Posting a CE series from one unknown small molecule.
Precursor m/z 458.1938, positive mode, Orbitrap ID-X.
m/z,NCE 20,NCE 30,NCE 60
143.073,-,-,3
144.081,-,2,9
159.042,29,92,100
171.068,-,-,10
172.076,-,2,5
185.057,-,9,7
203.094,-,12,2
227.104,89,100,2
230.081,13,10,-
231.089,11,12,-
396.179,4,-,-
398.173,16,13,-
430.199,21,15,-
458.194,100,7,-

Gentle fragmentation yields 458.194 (C26H27F3NO3+) as the main ion, while stronger fragmentation makes 159.042 (C8H6F3+) the main ion.
- Ionized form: [M+H]+
- Which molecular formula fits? C26H26F3NO3
- Give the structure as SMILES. O=C(O)CC1CCc2c1[nH]c1ccc(OCc3ccc(C4CCCC4)c(C(F)(F)F)c3)cc21
- Record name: Etrasimod
